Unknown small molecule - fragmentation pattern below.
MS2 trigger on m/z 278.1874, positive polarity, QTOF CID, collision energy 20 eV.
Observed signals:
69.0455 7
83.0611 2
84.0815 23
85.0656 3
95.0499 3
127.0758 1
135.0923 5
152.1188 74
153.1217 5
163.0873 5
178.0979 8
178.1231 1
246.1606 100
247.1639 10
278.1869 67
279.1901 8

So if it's [M+H]+, the molecule itself is 278.1874 - 1.0073 = 277.1801 Da.
Filtering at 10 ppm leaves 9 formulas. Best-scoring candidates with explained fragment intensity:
C13H28NO3P -2.0 ppm, 78%
C15H23N3O2 +4.0 ppm, 91%
C8H20FN9O +9.5 ppm, 90%
The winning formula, C15H23N3O2, shows a +4.0 ppm deviation and RDBE 6.
Breaking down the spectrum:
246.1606 C14H20N3O+, loss of methanol (CH4O)
178.0979 C9H12N3O+, loss of C6H12O
163.0873 C9H11N2O+, loss of C6H13NO
152.1188 C8H14N3+, loss of C7H10O2
135.0923 C8H11N2+, loss of C7H13NO2
84.0815 C5H10N+, loss of C10H14N2O2; tetrahydropyridinium (piperidine type)
69.0455 C3H5N2+, loss of C12H19NO2
Explained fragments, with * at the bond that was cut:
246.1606 *C1(CC(=O)N2CCCCC2c2ncc[nH]2)CCC1
178.0979 *C(=O)N1CCCCC1c1ncc[nH]1
152.1188 *N1CCCCC1c1ncc[nH]1
135.0923 *CCCCC(*)c1ncc[nH]1
Identity: 1-[2-(1H-imidazol-2-yl)piperidin-1-yl]-2-(1-methoxycyclobutyl)ethan-1-one, C15H23N3O2, structure COC1(CC(=O)N2CCCCC2c2ncc[nH]2)CCC1.
